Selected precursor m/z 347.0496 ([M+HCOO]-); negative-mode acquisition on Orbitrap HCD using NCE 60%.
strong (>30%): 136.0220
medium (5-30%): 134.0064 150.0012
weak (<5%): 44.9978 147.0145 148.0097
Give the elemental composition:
C15H11FN2O2S
Key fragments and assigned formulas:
150.0012 C7H4NOS-; 136.0220 C7H6NS-; 134.0064 C7H4NS-
Detected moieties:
amide; benzene ring; thiazole; aryl fluoride
In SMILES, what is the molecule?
O=C(Cn1c(=O)sc2ccccc21)Nc1cccc(F)c1
